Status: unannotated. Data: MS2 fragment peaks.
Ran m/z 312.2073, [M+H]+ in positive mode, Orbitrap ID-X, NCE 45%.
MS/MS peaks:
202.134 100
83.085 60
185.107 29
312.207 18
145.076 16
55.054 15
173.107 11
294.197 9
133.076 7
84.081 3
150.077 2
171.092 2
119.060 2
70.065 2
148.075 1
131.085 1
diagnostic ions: 84.081 = tetrahydropyridinium (piperidine type)
formula: C19H25N3O
smiles: O=C(C1CCCCC1)N1CCCC(c2nc3ccccc3[nH]2)C1
